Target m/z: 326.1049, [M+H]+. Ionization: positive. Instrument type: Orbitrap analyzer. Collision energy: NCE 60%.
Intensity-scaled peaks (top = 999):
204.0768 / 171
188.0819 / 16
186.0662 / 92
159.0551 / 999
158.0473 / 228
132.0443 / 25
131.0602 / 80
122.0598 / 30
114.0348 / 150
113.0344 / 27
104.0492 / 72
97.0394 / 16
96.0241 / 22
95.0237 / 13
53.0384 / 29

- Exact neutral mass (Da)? 325.0975
- Formula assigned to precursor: C16H13FN5O2+
- Seeing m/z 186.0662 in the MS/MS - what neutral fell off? C6H5FN2O
- Elemental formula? C16H12FN5O2
- How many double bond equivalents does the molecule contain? 13
- Moieties: amide; pyridine; pyrimidine; aryl fluoride
- Assigned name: Auglurant
- Report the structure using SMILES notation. Cc1cc(Oc2cncnc2)cc(C(=O)Nc2ccc(F)cn2)n1
